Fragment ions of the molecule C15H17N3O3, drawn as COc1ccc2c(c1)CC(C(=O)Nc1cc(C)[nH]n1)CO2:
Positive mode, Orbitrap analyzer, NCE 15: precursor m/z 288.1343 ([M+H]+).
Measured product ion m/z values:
big peaks (>30%): 98.071	288.134
mid-size peaks (5-30%): 163.075	270.124
